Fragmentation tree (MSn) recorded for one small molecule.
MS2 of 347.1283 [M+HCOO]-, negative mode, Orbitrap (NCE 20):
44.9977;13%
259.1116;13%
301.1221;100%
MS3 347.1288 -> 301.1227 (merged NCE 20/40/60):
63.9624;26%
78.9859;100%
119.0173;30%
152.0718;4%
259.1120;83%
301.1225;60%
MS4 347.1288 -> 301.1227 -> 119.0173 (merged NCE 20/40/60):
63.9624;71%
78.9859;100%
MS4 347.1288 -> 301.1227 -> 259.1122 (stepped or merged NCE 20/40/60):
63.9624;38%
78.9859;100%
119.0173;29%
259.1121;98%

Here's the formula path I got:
C14H23N2O6S- -(CH2O2)-> C13H21N2O4S- -(C9H14N2O2)-> C4H7O2S-
C14H23N2O6S- -(CH2O2)-> C13H21N2O4S- -(C2H2O)-> C11H19N2O3S-
Q: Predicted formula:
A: C13H22N2O4S
Q: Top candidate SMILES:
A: CC(=O)N1CCCCC1C(=O)NCC1(S(C)(=O)=O)CC1
